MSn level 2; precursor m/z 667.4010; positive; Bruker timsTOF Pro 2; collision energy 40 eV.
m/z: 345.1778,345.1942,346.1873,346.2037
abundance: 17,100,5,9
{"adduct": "[2M+Na]+", "formula": "C21H26N2O", "fragments": "345.1942 C21H26N2NaO+"}
